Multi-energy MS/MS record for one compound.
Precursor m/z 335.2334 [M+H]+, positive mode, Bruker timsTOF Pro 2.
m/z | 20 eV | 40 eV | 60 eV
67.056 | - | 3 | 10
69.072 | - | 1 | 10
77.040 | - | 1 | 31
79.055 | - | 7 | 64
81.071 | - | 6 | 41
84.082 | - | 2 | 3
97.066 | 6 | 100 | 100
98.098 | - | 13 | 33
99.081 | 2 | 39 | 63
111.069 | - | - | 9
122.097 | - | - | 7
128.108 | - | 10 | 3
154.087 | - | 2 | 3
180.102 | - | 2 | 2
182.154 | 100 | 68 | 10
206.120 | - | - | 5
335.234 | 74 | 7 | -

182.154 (C11H20NO+) is most intense at low collision energy but is overtaken by 97.066 (C6H9O+) at high collision energy.
Question: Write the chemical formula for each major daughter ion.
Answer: 182.154 C11H20NO+, 128.108 C7H14NO+, 99.081 C6H11O+, 98.098 C6H12N+, 97.066 C6H9O+, 81.071 C6H9+, 79.055 C6H7+, 77.040 C6H5+
Question: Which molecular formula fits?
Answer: C19H30N2O3
Question: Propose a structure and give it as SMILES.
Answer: COc1cc(NC2CCN(CC3CCOCC3)CC2)cc(OC)c1
